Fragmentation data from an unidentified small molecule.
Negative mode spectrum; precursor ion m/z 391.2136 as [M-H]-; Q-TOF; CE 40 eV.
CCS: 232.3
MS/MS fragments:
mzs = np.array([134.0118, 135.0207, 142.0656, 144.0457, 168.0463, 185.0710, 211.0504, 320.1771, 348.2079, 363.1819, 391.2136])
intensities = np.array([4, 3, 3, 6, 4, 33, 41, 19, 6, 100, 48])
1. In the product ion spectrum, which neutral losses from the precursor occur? C2H4 (ethylene) to 363.1819
2. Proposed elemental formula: C23H28N4O2
3. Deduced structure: O=C(Nc1ccnc(Oc2ccccc2)c1)N1CCC2C(CCCN2C2CC2)C1
4. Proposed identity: 1-cyclopropyl-N-(2-phenoxypyridin-4-yl)-decahydro-1,6-naphthyridine-6-carboxamide
